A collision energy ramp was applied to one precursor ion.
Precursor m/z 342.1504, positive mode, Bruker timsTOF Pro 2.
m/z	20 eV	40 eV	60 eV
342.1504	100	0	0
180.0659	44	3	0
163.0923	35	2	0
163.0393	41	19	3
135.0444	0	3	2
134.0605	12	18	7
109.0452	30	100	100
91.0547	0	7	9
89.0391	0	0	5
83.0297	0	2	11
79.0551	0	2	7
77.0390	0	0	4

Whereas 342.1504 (C20H21FNO3+) is the most intense fragment under gentle conditions, 109.0452 (C7H6F+) prevails under harsh ones.
ADDUCT	[M+H]+
FRAGMENTS	180.0659 C9H10NO3+; 163.0923 C11H12F+; 163.0393 C9H7O3+; 134.0605 C8H8NO+; 109.0452 C7H6F+
FORMULA	C20H20FNO3
SMILES	O=C(O)Cc1cccc(C(=O)NCC2(c3ccc(F)cc3)CCC2)c1
